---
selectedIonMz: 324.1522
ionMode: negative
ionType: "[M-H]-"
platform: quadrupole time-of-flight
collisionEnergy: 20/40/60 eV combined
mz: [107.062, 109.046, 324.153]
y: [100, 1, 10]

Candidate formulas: C19H20FN3O (+1.3 ppm), C14H20F5N3 (+5.3 ppm), C12H17F2N9 (+6.1 ppm), C15H26ClF2NO2 (-7.8 ppm), C13H25ClFN3O3 (+8.1 ppm); 29 CHNOPSFCl formulas within 10 ppm
Determine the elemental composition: C19H20FN3O
Q: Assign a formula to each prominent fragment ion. 107.062 C6H7N2-
Product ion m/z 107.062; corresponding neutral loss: C13H12FNO
Annotated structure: Cc1cc(NC(=O)N2CCC(=Cc3cccc(F)c3)CC2)ccn1
Which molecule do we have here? 4-[(3-fluorophenyl)methylidene]-N-(2-methylpyridin-4-yl)piperidine-1-carboxamide
